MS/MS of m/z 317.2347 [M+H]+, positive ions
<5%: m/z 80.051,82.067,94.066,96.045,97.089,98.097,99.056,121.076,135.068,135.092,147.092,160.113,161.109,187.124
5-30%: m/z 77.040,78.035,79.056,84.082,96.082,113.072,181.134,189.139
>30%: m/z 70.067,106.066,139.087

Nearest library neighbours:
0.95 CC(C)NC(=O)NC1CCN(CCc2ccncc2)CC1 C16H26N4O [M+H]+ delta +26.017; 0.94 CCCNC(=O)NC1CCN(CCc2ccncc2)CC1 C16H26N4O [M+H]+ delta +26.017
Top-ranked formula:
C18H28N4O
Exercise: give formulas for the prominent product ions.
139.087 C7H11N2O+, 106.066 C7H8N+, 70.067 C4H8N+
Identify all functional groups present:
tertiary amine; urea; pyridine; piperidine
Predicted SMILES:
O=C(NCC1CCC1)NC1CCN(CCc2ccncc2)CC1
Which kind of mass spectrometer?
Bruker timsTOF Pro 2
Energy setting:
60 eV
Collision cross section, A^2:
178.9
